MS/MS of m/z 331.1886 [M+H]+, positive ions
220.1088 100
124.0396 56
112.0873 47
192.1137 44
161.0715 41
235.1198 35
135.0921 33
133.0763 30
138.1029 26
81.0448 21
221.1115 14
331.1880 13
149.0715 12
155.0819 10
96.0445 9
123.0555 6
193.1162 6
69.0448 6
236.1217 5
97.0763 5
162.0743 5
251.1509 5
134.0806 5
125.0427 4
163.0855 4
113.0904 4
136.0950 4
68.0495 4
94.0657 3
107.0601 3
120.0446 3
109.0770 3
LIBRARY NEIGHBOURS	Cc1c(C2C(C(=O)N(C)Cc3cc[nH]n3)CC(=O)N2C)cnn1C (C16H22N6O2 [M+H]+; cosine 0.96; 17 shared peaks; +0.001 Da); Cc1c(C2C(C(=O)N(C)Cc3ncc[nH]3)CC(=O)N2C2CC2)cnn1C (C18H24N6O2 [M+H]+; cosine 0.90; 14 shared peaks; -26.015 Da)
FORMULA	C16H22N6O2
FRAGMENTS	220.1088 C11H14N3O2+; 124.0396 C6H6NO2+; 112.0873 C5H10N3+
SMILES	Cc1c(C2C(C(=O)N(C)Cc3ncc[nH]3)CC(=O)N2C)cnn1C
INSTRUMENT	Bruker timsTOF Pro 2
COLLISION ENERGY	stepped 20/40/60 eV
CCS	182.4
